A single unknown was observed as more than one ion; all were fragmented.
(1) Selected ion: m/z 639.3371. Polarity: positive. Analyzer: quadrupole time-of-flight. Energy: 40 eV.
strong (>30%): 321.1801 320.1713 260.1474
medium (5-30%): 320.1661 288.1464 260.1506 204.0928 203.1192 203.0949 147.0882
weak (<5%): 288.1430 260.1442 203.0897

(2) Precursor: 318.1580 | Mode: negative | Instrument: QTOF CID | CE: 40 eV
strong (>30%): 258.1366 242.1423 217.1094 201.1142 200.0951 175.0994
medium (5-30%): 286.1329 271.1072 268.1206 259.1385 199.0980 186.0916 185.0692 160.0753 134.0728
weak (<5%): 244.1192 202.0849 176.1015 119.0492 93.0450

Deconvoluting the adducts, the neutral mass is 319.1649 from 639.3371 as [2M+H]+; 319.1653 from 318.1580 as [M-H]-.
Question: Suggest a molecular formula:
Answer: C15H21N5O3
Question: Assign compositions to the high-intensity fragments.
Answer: from the [2M+H]+ precursor, 320.1713 C15H22N5O3+; 288.1464 C14H18N5O2+; 260.1506 C13H18N5O+
Question: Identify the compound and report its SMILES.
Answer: c1(C(=O)NC(C)(C)C(=O)OC)cc(-c2c(C)nn(C)c2C)n[nH]1
